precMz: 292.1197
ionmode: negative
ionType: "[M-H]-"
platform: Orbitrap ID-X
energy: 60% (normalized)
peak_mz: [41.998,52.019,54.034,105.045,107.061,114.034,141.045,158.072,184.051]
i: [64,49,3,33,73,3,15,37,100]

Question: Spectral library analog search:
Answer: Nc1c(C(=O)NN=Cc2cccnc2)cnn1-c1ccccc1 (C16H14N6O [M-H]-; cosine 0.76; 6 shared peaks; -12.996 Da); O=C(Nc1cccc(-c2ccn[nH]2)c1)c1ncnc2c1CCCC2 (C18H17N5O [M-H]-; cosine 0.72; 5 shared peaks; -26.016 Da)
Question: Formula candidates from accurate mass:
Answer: C12H20FNO6 (-1.7 ppm), C11H15F4N5 (+2.1 ppm), C16H15N5O (-2.3 ppm), C8H17ClFN9 (-3.3 ppm), C10H20ClF4N3 (-4.1 ppm); 11 CHNOPSFCl formulas within 5 ppm
Question: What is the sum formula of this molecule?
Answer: C16H15N5O
Question: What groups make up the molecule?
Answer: amide; benzene ring; pyrazole
Question: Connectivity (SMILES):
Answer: O=C(Nc1cccc(-c2ccn[nH]2)c1)c1n[nH]c2c1CCC2
